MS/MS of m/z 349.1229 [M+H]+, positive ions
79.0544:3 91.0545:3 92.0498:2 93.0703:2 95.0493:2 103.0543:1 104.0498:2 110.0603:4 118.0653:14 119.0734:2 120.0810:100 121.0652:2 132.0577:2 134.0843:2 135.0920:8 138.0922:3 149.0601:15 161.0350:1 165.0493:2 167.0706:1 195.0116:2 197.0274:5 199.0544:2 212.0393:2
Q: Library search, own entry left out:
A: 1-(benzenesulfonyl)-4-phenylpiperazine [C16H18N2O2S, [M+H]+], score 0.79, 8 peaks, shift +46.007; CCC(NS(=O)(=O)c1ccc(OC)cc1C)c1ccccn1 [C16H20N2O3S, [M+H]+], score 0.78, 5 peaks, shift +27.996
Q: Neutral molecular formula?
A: C17H20N2O4S
Q: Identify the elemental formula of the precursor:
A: C17H21N2O4S+
Q: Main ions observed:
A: 149.0601 C9H9O2+, 120.0810 C8H10N+, 118.0653 C8H8N+
Q: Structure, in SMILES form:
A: CCc1cccnc1CNS(=O)(=O)c1cc(C(=O)O)cc(C)c1C
Q: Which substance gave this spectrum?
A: 3-{[(3-ethylpyridin-2-yl)methyl]sulfamoyl}-4,5-dimethylbenzoic acid
Q: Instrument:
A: Orbitrap ID-X
Q: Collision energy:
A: NCE 45
